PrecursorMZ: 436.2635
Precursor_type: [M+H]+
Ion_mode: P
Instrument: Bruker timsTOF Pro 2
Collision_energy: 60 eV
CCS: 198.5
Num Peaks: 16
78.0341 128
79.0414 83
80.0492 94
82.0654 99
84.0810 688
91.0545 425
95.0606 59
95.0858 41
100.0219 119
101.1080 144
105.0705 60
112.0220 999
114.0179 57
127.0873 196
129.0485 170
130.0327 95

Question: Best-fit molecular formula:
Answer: C23H37N3O3S
Question: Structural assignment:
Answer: CC(C)(C)S(=O)(=O)N1CCC(NC(=O)NCC2(c3ccccc3)CCCCC2)CC1
